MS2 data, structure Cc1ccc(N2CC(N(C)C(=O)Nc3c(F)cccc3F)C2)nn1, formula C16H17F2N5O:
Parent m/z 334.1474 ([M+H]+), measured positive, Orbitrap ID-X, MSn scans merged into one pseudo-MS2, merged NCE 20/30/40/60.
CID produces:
{"MZ": [44.0494,66.0337,93.0446,119.0602,121.0758,122.0710,136.0868,140.0304,148.0867,168.0619,179.1291,334.1473],
 "ab": [10,8,7,6,5,5,17,7,100,5,81,53],
 "ion": ["C2H6N+","C4H4N+","C5H5N2+","C7H7N2+","C7H9N2+","C6H8N3+","C7H10N3+","C7H4F2N+","C8H10N3+","","C9H15N4+","C16H18F2N5O+"]}
